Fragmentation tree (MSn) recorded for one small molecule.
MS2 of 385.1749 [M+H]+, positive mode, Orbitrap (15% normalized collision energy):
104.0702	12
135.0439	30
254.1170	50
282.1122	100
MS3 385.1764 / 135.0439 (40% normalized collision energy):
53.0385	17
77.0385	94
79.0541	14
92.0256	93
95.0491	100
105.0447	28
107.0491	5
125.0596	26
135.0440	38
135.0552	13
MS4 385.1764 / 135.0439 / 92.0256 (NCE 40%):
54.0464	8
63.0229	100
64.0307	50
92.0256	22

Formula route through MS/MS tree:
C21H25N2O5+, minus C13H18N2O3 gives C8H7O2+, minus C2H3O gives C6H4O+
Question: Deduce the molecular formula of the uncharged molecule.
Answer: C21H24N2O5
Question: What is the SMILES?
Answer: COC(=O)CCNC(=O)C(Cc1ccccc1)NC(=O)c1ccc(OC)cc1
